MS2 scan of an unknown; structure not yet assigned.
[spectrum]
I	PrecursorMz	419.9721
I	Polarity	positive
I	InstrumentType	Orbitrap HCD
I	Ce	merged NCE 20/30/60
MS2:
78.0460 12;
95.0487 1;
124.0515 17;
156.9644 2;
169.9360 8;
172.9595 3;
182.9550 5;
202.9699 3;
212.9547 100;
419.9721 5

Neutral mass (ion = [M+H-H2O]+): 419.9721 + 17.0033 = 436.9754 Da.
Elemental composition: C18H16BrNO3S2, -0.3 ppm, RDBE 11.
Identify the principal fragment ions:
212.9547 C8H6BrO2+, loss of C10H9NS2
78.0460 C6H6+, loss of C12H9BrNO2S2
Assign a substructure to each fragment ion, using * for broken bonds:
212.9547 *C(=O)c1cc(OC)ccc1Br
The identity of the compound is COc1ccc(Br)c(C(=O)NCC(O)(c2ccsc2)c2cccs2)c1, formula C18H16BrNO3S2.
